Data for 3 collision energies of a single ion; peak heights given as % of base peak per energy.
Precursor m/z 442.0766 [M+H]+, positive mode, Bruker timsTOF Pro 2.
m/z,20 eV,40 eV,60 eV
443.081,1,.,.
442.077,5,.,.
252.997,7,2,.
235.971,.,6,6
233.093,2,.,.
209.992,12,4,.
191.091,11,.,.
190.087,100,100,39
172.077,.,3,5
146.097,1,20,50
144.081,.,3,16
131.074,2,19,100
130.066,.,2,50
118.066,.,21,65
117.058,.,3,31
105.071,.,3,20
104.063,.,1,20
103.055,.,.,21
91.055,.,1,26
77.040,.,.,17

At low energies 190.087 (C11H12NO2+) dominates the spectrum; 131.074 (C9H9N+) does so at high energies.
Q: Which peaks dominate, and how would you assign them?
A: 209.992 C9H9BrN+; 190.087 C11H12NO2+; 146.097 C10H12N+; 144.081 C10H10N+; 131.074 C9H9N+; 130.066 C9H8N+; 118.066 C8H8N+; 117.058 C8H7N+
Q: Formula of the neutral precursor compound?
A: C21H20BrN3O3
Q: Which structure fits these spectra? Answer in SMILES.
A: N(C(=O)c1cc2c(C)c(Br)ccc2[nH]1)C(C)c1cccc(N2CCOC2=O)c1
Q: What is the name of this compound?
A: 5-bromo-4-methyl-N-{1-[3-(2-oxo-1,3-oxazolidin-3-yl)phenyl]ethyl}-1H-indole-2-carboxamide
